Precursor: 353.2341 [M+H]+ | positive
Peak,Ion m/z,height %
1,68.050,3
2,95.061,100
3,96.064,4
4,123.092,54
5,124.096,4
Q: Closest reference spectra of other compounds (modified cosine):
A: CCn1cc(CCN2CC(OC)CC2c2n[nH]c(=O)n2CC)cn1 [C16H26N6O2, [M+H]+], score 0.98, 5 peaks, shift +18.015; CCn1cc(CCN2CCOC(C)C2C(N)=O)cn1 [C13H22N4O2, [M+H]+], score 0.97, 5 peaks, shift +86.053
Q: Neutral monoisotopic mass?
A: 352.2263
Q: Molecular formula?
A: C21H28N4O
Q: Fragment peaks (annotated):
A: 123.092 C7H11N2+, 95.061 C5H7N2+
Q: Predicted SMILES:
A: CCn1cc(CCN2CCC(c3c[nH]c4ccc(OC)cc34)CC2)cn1
Q: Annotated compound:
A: 3-{1-[2-(1-ethyl-1H-pyrazol-4-yl)ethyl]piperidin-4-yl}-5-methoxy-1H-indole
Q: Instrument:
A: Bruker timsTOF Pro 2
Q: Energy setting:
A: 60 eV
Q: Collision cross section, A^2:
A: 189.0
